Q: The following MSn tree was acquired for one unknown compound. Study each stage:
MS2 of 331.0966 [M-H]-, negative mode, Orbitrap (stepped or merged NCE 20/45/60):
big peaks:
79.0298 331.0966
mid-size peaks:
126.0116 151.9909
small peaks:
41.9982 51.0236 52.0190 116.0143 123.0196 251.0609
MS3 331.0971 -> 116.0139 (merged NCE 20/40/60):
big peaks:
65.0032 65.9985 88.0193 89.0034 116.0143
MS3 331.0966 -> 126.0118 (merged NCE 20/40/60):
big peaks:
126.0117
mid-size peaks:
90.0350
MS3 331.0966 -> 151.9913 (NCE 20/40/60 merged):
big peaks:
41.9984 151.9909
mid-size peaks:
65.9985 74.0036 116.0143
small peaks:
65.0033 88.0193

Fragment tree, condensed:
C16H16ClN4O2- -(C9H14ClN3O)-> C7H2NO-
C16H16ClN4O2- -(C10H11N3O2)-> C6H5ClN-
C16H16ClN4O2- -(C9H13N3O)-> C7H3ClNO-
Formula: C16H17ClN4O2
Smiles: CC(C)CNC(=O)c1ccc(NC(=O)c2ccnnc2)cc1Cl
